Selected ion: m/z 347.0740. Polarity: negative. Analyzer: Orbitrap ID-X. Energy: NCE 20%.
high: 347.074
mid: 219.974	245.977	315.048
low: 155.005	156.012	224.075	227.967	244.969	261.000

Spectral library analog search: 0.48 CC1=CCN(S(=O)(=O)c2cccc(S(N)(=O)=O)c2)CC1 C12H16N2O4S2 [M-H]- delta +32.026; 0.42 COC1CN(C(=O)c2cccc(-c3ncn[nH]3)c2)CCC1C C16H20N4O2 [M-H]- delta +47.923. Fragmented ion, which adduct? [M-H]-. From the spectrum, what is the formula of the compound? C13H20N2O5S2. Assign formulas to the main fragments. 315.048 C12H15N2O4S2-, 245.977 C7H6N2O4S2-, 227.967 C7H4N2O3S2-, 219.974 C6H6NO4S2-. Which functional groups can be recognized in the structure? methoxy, sulfonamide, benzene ring. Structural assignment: COC1CC(NS(=O)(=O)c2cccc(S(N)(=O)=O)c2)C1(C)C.
